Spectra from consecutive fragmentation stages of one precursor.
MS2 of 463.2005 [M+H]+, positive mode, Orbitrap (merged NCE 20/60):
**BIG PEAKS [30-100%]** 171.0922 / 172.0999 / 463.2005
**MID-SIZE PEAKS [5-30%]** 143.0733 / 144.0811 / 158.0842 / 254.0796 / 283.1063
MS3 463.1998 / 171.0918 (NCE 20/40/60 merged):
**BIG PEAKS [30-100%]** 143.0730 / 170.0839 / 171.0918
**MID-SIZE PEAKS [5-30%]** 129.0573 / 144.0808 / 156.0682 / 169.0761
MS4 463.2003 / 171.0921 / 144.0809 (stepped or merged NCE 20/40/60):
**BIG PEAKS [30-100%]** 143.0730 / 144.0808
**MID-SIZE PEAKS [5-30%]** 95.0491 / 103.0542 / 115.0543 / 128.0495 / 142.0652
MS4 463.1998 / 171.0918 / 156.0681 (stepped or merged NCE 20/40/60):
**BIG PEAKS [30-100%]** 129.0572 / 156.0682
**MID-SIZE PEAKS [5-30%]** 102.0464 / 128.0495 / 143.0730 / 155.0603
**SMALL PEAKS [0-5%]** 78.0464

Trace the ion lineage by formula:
C25H27F4N2O2+, minus C14H16F4O2 gives C11H11N2+, minus CHN gives C10H10N+
C25H27F4N2O2+, minus C14H16F4O2 gives C11H11N2+, minus CH3 gives C10H8N2+
- What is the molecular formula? C25H26F4N2O2
- Which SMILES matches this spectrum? Cc1ccc2c(NCC(O)(CC(C)(C)c3cc(F)cc4c3OCC4)C(F)(F)F)cccc2n1
- Library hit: Mapracorat
